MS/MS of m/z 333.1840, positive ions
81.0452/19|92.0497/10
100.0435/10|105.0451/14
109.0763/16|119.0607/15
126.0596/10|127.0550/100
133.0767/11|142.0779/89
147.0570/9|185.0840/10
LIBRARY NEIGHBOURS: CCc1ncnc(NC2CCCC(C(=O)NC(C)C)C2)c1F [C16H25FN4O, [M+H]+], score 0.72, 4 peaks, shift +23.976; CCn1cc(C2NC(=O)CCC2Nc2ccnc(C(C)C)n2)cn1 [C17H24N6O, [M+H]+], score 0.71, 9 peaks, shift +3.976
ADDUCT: [M+H]+
CANDIDATE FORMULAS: C16H21FN6O (+1.9 ppm), C23H24O2 (-2.7 ppm), C14H26FN4O2P (-3.1 ppm), C18H30ClFS (+8.0 ppm), C18H24N2O4 (+9.4 ppm); 34 CHNOPSFCl formulas within 10 ppm
FORMULA: C16H21FN6O
FRAGMENTS: 142.0779 C6H9FN3+; 109.0763 C6H9N2+; 81.0452 C4H5N2+
SMILES: c1c(C2NC(=O)CCC2Nc2ncnc(CC)c2F)cnn1CC
INSTRUMENT: Bruker timsTOF Pro 2
COLLISION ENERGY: 60 eV
CCS: 182.5
